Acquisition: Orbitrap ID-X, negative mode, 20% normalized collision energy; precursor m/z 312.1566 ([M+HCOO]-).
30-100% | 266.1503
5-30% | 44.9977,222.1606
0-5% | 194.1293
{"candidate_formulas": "C13H21N3O3 (+0.4 ppm), C11H23F2N3S (+1.2 ppm), C8H22ClN7O (+3.6 ppm), C10H22FN3O4 (-3.9 ppm), C7H22N7O2P (+4.3 ppm)", "formula": "C13H21N3O3", "fragments": "266.1503 C13H20N3O3-; 222.1606 C12H20N3O-; 44.9977 CHO2-", "smiles": "C(=O)(O)c1nc(N(CC)CCO)cc(C(C)(C)C)n1"}
